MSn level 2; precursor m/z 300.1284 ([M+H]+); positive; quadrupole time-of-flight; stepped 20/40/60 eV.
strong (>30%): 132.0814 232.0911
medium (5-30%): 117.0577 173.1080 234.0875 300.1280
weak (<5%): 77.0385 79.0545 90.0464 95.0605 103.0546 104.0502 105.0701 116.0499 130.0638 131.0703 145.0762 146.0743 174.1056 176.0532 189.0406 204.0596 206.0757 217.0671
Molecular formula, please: C15H17N5S
Groups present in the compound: thioether; benzene ring; imidazole
Compound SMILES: [nH]1c(SCCn2ccnc2)nnc1-c1ccc(CC)cc1
Identity: 3-(4-ethylphenyl)-5-{[2-(1H-imidazol-1-yl)ethyl]sulfanyl}-4H-1,2,4-triazole
